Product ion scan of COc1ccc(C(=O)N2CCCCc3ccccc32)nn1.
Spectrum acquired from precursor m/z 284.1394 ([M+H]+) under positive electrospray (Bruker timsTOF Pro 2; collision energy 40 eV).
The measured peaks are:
(66.010,3)
(81.034,6) C5H5O+
(81.045,27) C4H5N2+
(82.029,15) C4H4NO+
(83.024,9)
(94.005,2)
(94.017,3) C4H2N2O+
(109.040,100) C5H5N2O+
(118.066,3) C8H8N+
(132.045,5) C8H6NO+
(132.081,3) C9H10N+
(137.035,58) C6H5N2O2+
(146.097,5) C10H12N+
(147.104,5) C10H13N+
(174.092,12) C11H12NO+
Collision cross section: 162.8
